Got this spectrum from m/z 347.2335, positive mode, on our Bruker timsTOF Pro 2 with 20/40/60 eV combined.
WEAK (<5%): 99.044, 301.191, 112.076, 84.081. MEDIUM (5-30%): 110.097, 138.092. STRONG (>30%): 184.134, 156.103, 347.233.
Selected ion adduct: [M+H]+. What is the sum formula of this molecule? C20H30N2O3. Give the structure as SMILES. CCOC(=O)C1CCN(C(C)C(=O)Nc2ccc(C(C)C)cc2)CC1.
